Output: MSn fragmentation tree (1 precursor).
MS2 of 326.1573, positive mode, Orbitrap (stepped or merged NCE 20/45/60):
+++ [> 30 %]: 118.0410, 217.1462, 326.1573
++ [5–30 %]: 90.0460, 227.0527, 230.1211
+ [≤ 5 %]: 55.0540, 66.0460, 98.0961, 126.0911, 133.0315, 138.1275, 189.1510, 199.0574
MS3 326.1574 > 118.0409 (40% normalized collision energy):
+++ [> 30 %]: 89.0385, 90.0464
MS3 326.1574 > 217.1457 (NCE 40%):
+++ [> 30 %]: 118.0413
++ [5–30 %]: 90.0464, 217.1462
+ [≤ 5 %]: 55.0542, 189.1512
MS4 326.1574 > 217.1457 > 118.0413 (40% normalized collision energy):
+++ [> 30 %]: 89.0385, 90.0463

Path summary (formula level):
C20H24NOS+ -(C12H18NS)-> C8H6O+
C20H24NOS+ -(C6H5S)-> C14H19NO+ -(C6H13N)-> C8H6O+
- What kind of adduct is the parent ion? [M+H]+
- State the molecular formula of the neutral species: C20H23NOS
- Assigned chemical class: Benzenoids > Benzene and substituted derivatives > Benzoic acids and derivatives
- What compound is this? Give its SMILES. O=C(c1ccc(CSc2ccccc2)cc1)N1CCCCCC1
